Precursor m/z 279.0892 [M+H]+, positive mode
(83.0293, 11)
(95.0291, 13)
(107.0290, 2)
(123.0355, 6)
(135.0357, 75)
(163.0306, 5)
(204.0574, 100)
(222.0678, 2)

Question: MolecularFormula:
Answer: C12H11FN4O3
Question: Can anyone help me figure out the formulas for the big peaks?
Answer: 204.0574 C10H7FN3O+, 95.0291 C6H4F+
Question: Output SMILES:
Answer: Cc1nc(C(=O)NCC(=O)O)nn1-c1ccc(F)cc1
Question: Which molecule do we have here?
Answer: 2-{[1-(4-fluorophenyl)-5-methyl-1H-1,2,4-triazol-3-yl]formamido}acetic acid
Question: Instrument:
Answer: Bruker timsTOF Pro 2
Question: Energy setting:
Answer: 40 eV
Question: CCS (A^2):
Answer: 164.7
